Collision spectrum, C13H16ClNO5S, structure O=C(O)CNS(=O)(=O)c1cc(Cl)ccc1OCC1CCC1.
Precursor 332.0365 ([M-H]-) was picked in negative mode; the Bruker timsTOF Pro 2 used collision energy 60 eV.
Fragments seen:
+, below 5%: m/z 77.966	140.998	205.969
++, 5-30%: m/z 111.001	187.959
+++, above 30% of base peak: m/z 126.995
